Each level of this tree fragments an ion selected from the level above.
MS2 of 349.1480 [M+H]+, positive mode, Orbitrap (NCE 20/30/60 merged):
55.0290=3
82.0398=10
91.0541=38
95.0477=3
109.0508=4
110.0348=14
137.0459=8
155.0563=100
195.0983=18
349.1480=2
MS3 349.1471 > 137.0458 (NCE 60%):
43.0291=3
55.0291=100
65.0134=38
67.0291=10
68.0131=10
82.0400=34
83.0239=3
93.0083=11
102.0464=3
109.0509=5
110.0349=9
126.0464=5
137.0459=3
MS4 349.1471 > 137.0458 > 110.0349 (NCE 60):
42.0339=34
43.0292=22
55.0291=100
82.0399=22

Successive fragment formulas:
C17H19F2N4O2+ -(C12H14F2O)-> C5H5N4O+ -(CHN)-> C4H4N3O+
Question: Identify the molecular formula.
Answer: C17H18F2N4O2
Question: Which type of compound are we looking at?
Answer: Organoheterocyclic compounds > Diazines > Pyrimidines and pyrimidine derivatives
Question: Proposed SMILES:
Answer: O=C(NO)c1cnc(NC2(c3ccccc3)CCC(F)(F)CC2)nc1
